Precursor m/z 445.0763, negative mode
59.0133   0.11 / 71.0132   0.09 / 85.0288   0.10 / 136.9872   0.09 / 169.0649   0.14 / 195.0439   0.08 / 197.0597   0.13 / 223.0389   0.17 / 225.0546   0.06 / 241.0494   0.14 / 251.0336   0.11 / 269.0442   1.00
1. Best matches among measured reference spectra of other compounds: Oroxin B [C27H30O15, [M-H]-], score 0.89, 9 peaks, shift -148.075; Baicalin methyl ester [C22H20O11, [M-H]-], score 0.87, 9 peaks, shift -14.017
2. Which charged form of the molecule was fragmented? [M-H]-
3. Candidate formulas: C18H15F5N4O2S (0.0 ppm), C13H25Cl2N6O3PS (+2.7 ppm), C12H18Cl2F6N6O (+2.8 ppm), C21H18O11 (-3.0 ppm), C15H16F2N6O6S (+3.5 ppm); 183 CHNOPSFCl formulas within 5 ppm
4. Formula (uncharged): C21H18O11
5. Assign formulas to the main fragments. 269.0442 C15H9O5-, 251.0336 C15H7O4-, 241.0494 C14H9O4-, 223.0389 C14H7O3-, 59.0133 C2H3O2-
6. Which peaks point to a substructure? 59.0133 = acetate or sugar cross-ring ion
7. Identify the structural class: Phenylpropanoids and polyketides > Flavonoids > Flavonoid glycosides
8. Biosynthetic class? Shikimates and Phenylpropanoids / Flavonoids
9. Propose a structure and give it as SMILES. O=C(O)C1OC(Oc2cc3oc(-c4ccccc4)cc(=O)c3c(O)c2O)C(O)C(O)C1O
10. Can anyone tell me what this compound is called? Baicalin
11. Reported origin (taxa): Scutellaria baicalensis, Scutellaria lateriflora, Scutellaria barbata, Scutellaria amoena and others
12. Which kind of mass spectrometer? Orbitrap ID-X
13. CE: 60% (normalized)
